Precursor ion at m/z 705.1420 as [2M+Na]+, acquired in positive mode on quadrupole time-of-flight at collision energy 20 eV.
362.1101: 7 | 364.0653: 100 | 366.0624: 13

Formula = C15H19NO4S2
